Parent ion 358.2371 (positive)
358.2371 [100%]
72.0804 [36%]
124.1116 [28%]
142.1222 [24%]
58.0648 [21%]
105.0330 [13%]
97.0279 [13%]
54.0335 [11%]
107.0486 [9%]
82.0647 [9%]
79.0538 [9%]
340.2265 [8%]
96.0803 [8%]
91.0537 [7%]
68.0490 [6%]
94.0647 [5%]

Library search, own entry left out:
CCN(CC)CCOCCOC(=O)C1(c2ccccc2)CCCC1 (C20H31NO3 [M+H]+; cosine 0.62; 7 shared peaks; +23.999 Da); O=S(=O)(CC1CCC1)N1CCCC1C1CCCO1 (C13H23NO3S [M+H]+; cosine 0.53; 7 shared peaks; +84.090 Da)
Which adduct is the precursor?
[M+H]+
Calculate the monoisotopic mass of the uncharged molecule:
357.2304
Which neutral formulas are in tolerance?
C12H29F2N7O3 (-0.5 ppm), C20H33F2NS (-1.0 ppm), C22H31NO3 (-1.6 ppm), C17H31F4NO2 (+2.0 ppm); 12 CHNOPSFCl formulas within 5 ppm
What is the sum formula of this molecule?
C22H31NO3
Q: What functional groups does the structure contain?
ester; alcohol; tertiary amine; benzene ring; alkyne
Identify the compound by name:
oxybutynin
What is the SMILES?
CCN(CC)CC#CCOC(=O)C(O)(c1ccccc1)C1CCCCC1
Instrument:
Orbitrap ID-X
CE:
NCE 20/30/60 merged
